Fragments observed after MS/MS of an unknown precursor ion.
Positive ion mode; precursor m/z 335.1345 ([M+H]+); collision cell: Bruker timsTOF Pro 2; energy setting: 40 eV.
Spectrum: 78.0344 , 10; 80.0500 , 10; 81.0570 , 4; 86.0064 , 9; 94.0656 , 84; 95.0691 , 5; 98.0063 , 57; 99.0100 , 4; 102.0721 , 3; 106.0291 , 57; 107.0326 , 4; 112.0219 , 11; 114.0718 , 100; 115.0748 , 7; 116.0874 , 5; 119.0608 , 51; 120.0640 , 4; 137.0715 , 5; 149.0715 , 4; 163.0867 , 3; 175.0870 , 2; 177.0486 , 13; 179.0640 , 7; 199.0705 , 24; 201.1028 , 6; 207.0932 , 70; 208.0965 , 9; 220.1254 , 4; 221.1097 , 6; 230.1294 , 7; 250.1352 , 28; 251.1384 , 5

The [M+H]+ assignment implies a neutral mass of 335.1345 - 1.0073 = 334.1272 Da.
Taking C16H19FN4OS from the 63 candidates at 10 ppm (+2.6 ppm error, RDBE 9).
My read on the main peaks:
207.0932 C11H12FN2O+, loss of C5H8N2S
114.0718 C6H9FN+, loss of C10H11N3OS
106.0291 C6H4NO+, loss of C10H16FN3S
98.0063 C4H4NS+, loss of C12H16FN3O
94.0656 C6H8N+, loss of C10H12FN3OS
Observed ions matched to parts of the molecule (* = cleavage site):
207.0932 *C(F)CC(*)CN(C)C(=O)c1ccncc1
114.0718 *CC1CC(F)CN1C*
106.0291 *C(=O)c1ccncc1
98.0063 *Cc1nccs1
So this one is N-{[(2S,4S)-4-fluoro-1-[(1,3-thiazol-2-yl)methyl]pyrrolidin-2-yl]methyl}-N-methylpyridine-4-carboxamide, C16H19FN4OS, with SMILES CN(CC1CC(F)CN1Cc1nccs1)C(=O)c1ccncc1.
